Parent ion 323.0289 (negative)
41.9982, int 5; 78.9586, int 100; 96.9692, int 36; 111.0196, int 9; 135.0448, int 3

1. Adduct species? [M-H]-
2. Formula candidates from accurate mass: C9H13N2O9P (+1.0 ppm), C15H3F3N6 (-2.9 ppm), C13H12ClF3O4 (-4.5 ppm); 54 CHNOPSFCl formulas within 5 ppm
3. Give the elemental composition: C9H13N2O9P
4. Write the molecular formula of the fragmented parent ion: C9H12N2O9P-
5. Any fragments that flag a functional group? 96.9692 = dihydrogen phosphate, 78.9586 = metaphosphate, 41.9982 = cyanate
6. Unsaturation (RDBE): 5
7. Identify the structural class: Pyrimidine nucleotides / Pyrimidine ribonucleotides
8. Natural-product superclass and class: Carbohydrates; Nucleosides; Pyrimidine nucleos(t)ides
9. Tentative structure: O=c1ccn(C2OC(COP(=O)(O)O)C(O)C2O)c(=O)[nH]1
10. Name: Uridine 5'-monophosphate
11. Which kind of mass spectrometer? Orbitrap ID-X
12. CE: NCE 60
